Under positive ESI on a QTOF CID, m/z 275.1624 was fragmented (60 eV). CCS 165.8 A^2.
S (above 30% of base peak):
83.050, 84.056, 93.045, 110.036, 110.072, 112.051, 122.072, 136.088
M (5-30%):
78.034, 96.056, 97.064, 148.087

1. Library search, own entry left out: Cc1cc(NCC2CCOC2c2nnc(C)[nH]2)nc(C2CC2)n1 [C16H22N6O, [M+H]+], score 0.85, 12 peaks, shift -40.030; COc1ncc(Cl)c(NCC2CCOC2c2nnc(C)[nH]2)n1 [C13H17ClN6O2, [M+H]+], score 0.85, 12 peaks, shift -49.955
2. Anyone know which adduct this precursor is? [M+H]+
3. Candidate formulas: C10H19FN6O2 (-0.8 ppm), C11H23N4O2P (-2.7 ppm), C13H18N6O (+3.3 ppm), C10H22N6OS (-9.0 ppm); 14 CHNOPSFCl formulas within 10 ppm
4. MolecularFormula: C13H18N6O
5. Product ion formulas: 136.088 C7H10N3+, 122.072 C6H8N3+, 110.072 C5H8N3+, 93.045 C5H5N2+, 84.056 C3H6N3+
6. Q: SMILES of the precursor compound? Cc1nccc(NCC2CCOC2c2nnc(C)[nH]2)n1
